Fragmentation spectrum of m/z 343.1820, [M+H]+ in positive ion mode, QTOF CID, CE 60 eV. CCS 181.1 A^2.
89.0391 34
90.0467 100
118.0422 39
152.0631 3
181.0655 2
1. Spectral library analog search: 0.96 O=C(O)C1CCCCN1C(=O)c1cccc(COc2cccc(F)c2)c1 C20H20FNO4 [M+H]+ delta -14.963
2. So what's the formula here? C20H23FN2O2
3. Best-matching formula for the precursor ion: C20H24FN2O2+
4. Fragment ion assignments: 90.0467 C7H6+, 89.0391 C7H5+
5. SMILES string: CC1CC(N)CCN1C(=O)c1cccc(COc2cccc(F)c2)c1
